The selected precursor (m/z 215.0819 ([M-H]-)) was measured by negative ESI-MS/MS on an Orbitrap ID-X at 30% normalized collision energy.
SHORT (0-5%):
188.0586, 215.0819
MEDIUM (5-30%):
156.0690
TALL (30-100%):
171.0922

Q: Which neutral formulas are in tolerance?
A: C9H16ClF3 (-0.4 ppm), C7H13ClN6 (+0.7 ppm), C7H12F4N2O (+2.8 ppm), C12H12N2O2 (-3.2 ppm)
Q: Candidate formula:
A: C12H12N2O2
Q: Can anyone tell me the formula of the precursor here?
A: C12H11N2O2-
Q: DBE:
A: 8
Q: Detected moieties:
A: carboxylic acid, benzene ring, imidazole
Q: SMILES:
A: CCc1[nH]c(-c2ccccc2)nc1C(=O)O
Q: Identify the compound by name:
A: 5-ethyl-2-phenyl-1H-imidazole-4-carboxylic acid
